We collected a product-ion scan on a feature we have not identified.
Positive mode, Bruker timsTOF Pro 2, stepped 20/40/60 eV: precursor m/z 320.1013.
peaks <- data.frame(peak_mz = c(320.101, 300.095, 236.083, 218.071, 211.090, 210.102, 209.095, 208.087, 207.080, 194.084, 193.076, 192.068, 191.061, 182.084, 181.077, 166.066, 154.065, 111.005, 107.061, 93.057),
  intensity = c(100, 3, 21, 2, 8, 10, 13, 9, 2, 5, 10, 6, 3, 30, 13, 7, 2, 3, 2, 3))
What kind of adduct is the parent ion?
[M+H]+
Neutral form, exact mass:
319.0932
Precursor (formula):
C16H13F3N3O+
Write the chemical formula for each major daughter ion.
236.083 C14H10N3O+; 210.102 C13H12N3+; 208.087 C13H10N3+; 193.076 C13H9N2+; 192.068 C13H8N2+
Q: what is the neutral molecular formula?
C16H12F3N3O
How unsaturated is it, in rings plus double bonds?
11
Which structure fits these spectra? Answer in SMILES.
O=C(CC(F)(F)F)Nc1ccc(-n2ncc3ccccc32)cc1
Compound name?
3,3,3-trifluoro-N-[4-(1H-indazol-1-yl)phenyl]propanamide
